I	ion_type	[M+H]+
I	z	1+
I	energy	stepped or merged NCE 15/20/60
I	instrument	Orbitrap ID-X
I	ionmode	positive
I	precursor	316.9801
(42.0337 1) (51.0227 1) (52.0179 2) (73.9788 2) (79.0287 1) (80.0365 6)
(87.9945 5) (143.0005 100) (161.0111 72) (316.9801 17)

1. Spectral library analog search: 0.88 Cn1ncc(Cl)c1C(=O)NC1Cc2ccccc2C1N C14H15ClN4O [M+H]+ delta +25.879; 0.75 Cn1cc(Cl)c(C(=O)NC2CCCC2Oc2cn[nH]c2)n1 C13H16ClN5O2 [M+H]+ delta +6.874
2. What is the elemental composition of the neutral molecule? C10H10BrClN4O
3. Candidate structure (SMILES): Cc1nn(C(=O)c2nn(C)cc2Cl)c(C)c1Br
4. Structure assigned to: (4-bromo-3,5-dimethyl-1H-pyrazol-1-yl)(4-chloro-1-methyl-1H-pyrazol-3-yl)methanone
